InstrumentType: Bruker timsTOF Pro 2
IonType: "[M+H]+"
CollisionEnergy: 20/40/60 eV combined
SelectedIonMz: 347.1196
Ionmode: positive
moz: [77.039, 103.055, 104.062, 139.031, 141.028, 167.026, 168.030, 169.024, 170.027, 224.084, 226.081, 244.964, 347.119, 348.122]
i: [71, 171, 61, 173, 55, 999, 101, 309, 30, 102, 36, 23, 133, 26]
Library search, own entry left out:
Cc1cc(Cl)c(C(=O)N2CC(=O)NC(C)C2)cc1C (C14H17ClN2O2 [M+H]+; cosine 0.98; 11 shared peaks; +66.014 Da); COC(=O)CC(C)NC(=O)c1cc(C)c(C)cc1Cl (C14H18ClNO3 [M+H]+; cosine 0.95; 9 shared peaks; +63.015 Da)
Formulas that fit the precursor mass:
C15H23ClN2O3S (+1.5 ppm), C10H17F3N4O6 (+6.7 ppm), C14H20F2N4S2 (+7.4 ppm), C13H22ClF3N2OS (+8.6 ppm); 92 CHNOPSFCl formulas within 10 ppm
Anyone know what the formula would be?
C15H23ClN2O3S
Identify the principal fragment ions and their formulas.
167.026 C9H8ClO+; 139.031 C8H8Cl+; 103.055 C8H7+
Precursor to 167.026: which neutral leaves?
C6H16N2O2S
Compound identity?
2-chloro-N-[3-(N-ethylmethanesulfonamido)propyl]-4,5-dimethylbenzamide
Translate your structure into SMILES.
CCN(CCCNC(=O)c1cc(C)c(C)cc1Cl)S(C)(=O)=O
